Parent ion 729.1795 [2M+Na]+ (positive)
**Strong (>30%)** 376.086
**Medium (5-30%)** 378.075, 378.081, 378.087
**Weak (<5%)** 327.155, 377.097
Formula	C16H20ClN3O2S
Instrument	Bruker timsTOF Pro 2
Collision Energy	20 eV
Ccs	256.4
